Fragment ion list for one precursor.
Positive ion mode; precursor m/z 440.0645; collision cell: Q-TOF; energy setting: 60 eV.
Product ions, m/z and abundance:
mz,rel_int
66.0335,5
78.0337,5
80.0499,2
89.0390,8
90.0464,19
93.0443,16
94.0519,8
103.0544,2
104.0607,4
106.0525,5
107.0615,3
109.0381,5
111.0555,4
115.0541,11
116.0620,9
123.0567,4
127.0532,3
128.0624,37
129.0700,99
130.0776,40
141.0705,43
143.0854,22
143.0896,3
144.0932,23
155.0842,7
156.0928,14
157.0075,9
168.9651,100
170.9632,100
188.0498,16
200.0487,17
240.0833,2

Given [M+H]+, one obtains M = 440.0645 - 1.0073 = 439.0572 Da.
Allowing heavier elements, C18H22BrN3O3S fits at +1.6 ppm (RDBE 9).
Assigned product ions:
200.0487 C7H10N3O2S+, loss of C11H13BrO
168.9651 C7H6Br+, loss of C11H17N3O3S
156.0928 C12H12+, loss of C6H11BrN3O3S
144.0932 C11H12+, loss of C7H11BrN3O3S
143.0854 C11H11+, loss of C7H12BrN3O3S
141.0705 C11H9+, loss of C7H14BrN3O3S
130.0776 C10H10+, loss of C8H13BrN3O3S
129.0700 C10H9+, loss of C8H14BrN3O3S
93.0443 C5H5N2+, loss of C13H18BrNO3S
The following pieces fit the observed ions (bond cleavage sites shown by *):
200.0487 *CNc1ccc(S(=O)(=O)NC)cn1
93.0443 *Nc1ccc(*)cn1
Candidate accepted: CNS(=O)(=O)c1ccc(NCC2(c3cccc(Br)c3)CCOCC2)nc1, C18H22BrN3O3S.
